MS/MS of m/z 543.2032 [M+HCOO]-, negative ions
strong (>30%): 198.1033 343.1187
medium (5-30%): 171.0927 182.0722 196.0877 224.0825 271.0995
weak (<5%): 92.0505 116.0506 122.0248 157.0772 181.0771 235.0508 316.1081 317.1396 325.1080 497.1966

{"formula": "C32H26N4O2", "smiles": "c1(C)nc2c([nH]1)CCN(C(=O)c1ccc(NC(=O)c3ccccc3-c3ccccc3)cc1)c1ccccc1-2", "name": "Conivaptan", "instrument": "Orbitrap ID-X", "collision_energy": "60% (normalized)"}
